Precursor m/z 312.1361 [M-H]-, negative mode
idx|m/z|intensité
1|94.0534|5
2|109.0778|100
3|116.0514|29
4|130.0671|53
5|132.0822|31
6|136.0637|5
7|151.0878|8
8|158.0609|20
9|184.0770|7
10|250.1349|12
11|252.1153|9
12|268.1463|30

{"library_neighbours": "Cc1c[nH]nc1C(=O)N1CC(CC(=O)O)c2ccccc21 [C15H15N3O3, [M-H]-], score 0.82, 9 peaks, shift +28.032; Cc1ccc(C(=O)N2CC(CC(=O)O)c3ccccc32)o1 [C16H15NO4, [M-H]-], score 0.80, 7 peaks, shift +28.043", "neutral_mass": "313.1426", "formula": "C17H19N3O3", "fragments": "268.1463 C16H18N3O-; 132.0822 C9H10N-; 130.0671 C9H8N-; 116.0514 C8H6N-; 109.0778 C6H9N2-", "smiles": "Cc1nn(C)c(C)c1C(=O)N1CC(CC(=O)O)c2ccccc21", "instrument": "Bruker timsTOF Pro 2", "collision_energy": "40 eV", "ccs": "178.0"}
